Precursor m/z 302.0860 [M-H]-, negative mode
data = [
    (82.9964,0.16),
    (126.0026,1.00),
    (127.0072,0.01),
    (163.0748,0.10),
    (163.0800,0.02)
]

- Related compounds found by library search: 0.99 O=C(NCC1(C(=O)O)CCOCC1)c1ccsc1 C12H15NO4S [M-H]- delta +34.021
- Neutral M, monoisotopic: 303.0929
- Formula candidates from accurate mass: C9H17N7OS2 (-1.1 ppm), C16H17NO3S (+1.2 ppm), C13H18FNO4S (-2.6 ppm), C8H13F4N5O3 (-7.2 ppm), C10H17ClF3N3O2 (-9.4 ppm); 46 CHNOPSFCl formulas within 10 ppm
- What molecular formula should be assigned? C16H17NO3S
- Fragment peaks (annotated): 163.0748 C10H11O2-, 126.0026 C5H4NOS-, 82.9964 C4H3S-
- Top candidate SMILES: Cc1ccccc1CC(CNC(=O)c1ccsc1)C(=O)O
- MS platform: Bruker timsTOF Pro 2
- Energy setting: 40 eV
- Collision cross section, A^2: 175.4
